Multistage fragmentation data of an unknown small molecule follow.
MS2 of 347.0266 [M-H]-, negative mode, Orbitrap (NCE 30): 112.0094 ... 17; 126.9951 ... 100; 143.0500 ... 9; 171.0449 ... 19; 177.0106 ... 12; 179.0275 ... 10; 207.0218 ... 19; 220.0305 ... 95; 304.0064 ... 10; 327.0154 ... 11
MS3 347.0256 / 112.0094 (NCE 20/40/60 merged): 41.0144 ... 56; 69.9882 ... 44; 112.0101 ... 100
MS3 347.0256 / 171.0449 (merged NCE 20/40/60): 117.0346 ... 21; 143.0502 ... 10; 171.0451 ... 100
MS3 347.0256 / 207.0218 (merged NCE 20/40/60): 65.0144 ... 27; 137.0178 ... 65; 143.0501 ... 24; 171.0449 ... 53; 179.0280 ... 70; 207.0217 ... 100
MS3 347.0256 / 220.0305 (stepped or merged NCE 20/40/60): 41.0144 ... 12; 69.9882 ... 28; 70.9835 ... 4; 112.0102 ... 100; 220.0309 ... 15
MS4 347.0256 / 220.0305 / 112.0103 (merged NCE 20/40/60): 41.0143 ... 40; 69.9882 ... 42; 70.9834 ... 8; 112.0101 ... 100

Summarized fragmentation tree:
C16H12ClN2O3S-, minus C12H8ClO3 gives C4H4N2S-
C16H12ClN2O3S-, minus C5H5ClN2OS gives C11H7O2-
C16H12ClN2O3S-, minus C5H4N2OS gives C11H8ClO2-
C16H12ClN2O3S-, minus C6H4ClO gives C10H8N2O2S-, minus C6H4O2 gives C4H4N2S-
Formula: C16H13ClN2O3S
Smiles: Cc1cnc(NC(=O)c2ccc(COc3ccccc3Cl)o2)s1
